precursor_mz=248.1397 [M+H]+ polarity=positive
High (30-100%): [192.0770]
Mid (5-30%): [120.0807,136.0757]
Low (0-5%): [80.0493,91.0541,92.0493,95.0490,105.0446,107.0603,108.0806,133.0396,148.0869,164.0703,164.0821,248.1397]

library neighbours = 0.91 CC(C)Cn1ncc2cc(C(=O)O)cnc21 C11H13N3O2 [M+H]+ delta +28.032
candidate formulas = C13H17N3O2 (+1.4 ppm), C10H18FN3O3 (-3.2 ppm), C8H18ClN7 (+4.9 ppm)
formula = C13H17N3O2
groups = carboxylic acid, pyridine, pyrazole
name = 1-tert-butyl-3,6-dimethyl-1H-pyrazolo[3,4-b]pyridine-4-carboxylic acid
smiles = Cc1cc(C(=O)O)c2c(C)nn(C(C)(C)C)c2n1
instrument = Orbitrap ID-X
collision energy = stepped or merged NCE 15/20/30/60
